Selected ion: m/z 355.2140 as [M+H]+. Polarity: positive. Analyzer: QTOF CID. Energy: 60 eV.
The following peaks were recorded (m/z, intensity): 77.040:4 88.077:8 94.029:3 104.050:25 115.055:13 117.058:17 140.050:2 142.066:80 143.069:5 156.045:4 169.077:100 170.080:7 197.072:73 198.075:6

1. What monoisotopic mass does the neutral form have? 354.2056
2. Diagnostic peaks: 77.040 = phenyl
3. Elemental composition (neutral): C20H26N4O2
4. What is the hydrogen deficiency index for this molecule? 10
5. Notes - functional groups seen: amide; tertiary amine; benzene ring; morpholine; pyrimidine
6. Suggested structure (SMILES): Cc1nc(-c2ccccc2)ncc1C(=O)NCC(C)(C)N1CCOCC1
